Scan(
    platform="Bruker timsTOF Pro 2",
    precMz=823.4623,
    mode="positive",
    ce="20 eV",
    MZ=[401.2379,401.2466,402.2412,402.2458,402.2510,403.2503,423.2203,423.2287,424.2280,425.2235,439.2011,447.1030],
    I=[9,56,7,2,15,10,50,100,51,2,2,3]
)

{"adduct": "[2M+Na]+", "formula": "C23H32N2O4", "precursor_ion": "C46H64N4NaO8+"}
